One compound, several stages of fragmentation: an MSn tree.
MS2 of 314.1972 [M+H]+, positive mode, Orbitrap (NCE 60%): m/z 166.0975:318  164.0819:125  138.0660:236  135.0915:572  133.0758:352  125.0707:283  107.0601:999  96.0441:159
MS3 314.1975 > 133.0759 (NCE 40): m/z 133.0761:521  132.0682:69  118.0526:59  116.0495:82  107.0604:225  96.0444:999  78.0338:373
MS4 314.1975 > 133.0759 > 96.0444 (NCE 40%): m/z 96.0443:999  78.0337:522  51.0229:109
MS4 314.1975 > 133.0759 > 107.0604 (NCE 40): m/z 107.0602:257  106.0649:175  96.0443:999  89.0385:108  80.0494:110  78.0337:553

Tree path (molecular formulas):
C17H24N5O+ -(C9H15N3O)-> C8H9N2+ -(C2H2)-> C6H7N2+
- State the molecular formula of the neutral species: C17H23N5O
- Annotation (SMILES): CCOc1cc(N2CCCN(c3ccccn3)CC2)nc(C)n1
